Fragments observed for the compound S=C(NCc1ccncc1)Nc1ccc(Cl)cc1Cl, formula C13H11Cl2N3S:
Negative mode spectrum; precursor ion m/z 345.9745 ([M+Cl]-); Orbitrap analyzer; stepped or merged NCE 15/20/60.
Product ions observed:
- +++ over 30%: 149.017 [C7H5N2S-],159.972 [C6H4Cl2N-],309.998 [C13H10Cl2N3S-]
- ++ 5 to 30%: 103.029,276.010
- + up to 5%: 117.045,274.021 [C13H9ClN3S-]
